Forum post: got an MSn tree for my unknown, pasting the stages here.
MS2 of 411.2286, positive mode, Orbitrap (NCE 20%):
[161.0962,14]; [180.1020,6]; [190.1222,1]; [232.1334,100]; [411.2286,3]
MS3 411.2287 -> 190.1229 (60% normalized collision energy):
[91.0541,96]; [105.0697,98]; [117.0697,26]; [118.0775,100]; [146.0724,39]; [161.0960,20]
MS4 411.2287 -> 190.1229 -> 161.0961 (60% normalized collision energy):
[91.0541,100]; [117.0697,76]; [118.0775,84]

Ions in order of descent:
C24H31N2O4+ -(C12H15NO3)-> C12H16NO+ -(CH3N)-> C11H13O+
adduct: [M+H]+
formula: C24H30N2O4
smiles: COC(=O)C(Cc1ccccc1)NC(=O)CCNC(=O)c1ccc(C(C)(C)C)cc1
